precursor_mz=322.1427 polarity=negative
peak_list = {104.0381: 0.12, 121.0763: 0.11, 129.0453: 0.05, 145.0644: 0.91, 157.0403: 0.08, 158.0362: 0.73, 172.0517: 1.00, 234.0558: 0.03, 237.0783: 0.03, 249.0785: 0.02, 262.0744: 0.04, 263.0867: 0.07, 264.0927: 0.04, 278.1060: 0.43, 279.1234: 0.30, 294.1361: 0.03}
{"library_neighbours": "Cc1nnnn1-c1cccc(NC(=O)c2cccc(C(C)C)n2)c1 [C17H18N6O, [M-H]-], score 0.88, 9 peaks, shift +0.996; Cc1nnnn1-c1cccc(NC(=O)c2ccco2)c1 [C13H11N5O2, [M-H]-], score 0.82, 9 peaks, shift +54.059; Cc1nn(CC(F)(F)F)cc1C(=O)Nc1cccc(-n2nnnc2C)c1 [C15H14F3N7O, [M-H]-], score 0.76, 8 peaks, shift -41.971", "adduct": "[M-H]-", "neutral_mass": "323.1495", "formula": "C16H17N7O", "fragments": "262.0744 C14H8N5O-; 129.0453 C8H5N2-; 121.0763 C7H9N2-; 104.0381 C6H4N2-", "smiles": "Cc1nnnn1-c1cccc(NC(=O)c2ccc(N(C)C)nc2)c1", "name": "6-(dimethylamino)-N-[3-(5-methyl-1H-1,2,3,4-tetrazol-1-yl)phenyl]pyridine-3-carboxamide", "instrument": "Bruker timsTOF Pro 2", "collision_energy": "40 eV", "ccs": "183.3"}
